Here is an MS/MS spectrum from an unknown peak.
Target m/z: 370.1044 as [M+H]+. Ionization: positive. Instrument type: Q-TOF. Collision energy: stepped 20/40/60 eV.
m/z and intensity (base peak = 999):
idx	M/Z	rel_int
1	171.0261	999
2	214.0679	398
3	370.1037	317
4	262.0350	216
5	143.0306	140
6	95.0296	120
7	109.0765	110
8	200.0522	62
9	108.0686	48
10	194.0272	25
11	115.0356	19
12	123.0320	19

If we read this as [M+H]+, the neutral should be 370.1044 - 1.0073 = 369.0971 Da.
120 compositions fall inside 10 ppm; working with C16H17F2N3O3S (+3.4 ppm; RDBE 9).
Main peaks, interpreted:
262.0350 C10H10F2NO3S+, loss of C6H8N2
214.0679 C10H10F2NO2+, loss of C6H8N2OS
200.0522 C9H8F2NO2+, loss of C7H10N2OS
143.0306 C7H5F2O+, loss of C9H13N3O2S
109.0765 C6H9N2+, loss of C10H9F2NO3S
108.0686 C6H8N2+, loss of C10H10F2NO3S
95.0296 C6H4F+, loss of C10H14FN3O3S
Best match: Cn1cc(C2CS(=O)CCN2C(=O)c2cccc(OC(F)F)c2)cn1 [C16H17F2N3O3S]
